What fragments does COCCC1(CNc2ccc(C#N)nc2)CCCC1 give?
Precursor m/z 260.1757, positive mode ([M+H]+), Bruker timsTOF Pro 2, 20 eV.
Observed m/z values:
(67.0542,15.0), (81.0697,3.8), (109.1015,60.9), (120.0561,33.2), (132.0560,100.0), (228.1498,87.0), (260.1759,74.3)
CCS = 167.3
